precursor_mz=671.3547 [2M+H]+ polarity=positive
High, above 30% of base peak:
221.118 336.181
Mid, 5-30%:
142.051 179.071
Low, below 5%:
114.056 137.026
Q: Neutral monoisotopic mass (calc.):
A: 335.1733
Q: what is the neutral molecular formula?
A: C18H25NO5
Q: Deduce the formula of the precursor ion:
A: C36H51N2O10+
Q: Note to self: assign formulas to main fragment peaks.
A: 336.181 C18H26NO5+, 221.118 C13H17O3+, 179.071 C10H11O3+
Q: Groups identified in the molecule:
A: carboxylic acid; amide; benzene ring; pyrrolidine
Q: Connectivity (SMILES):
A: CCCOc1ccc(C(=O)N2CCC(C(=O)O)C2)cc1OCCC
Q: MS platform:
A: Bruker timsTOF Pro 2
Q: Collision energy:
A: 20/40/60 eV combined
Q: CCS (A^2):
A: 260.5
